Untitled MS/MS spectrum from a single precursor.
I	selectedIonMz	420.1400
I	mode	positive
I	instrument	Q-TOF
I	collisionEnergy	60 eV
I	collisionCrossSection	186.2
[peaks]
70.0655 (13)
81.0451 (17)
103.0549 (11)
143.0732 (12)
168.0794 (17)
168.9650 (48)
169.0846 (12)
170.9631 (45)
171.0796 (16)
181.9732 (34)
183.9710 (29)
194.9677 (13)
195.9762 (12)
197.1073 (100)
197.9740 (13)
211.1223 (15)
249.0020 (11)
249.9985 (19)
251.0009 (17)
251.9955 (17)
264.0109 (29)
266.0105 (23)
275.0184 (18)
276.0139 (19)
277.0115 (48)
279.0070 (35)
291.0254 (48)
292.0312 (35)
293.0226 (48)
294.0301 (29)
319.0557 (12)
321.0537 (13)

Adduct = [M+H]+
Formula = C19H26BrN5O
Smiles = CCN(CC)C(=O)C(C)N1CCn2c(Cc3cccc(Br)c3)nnc2C1
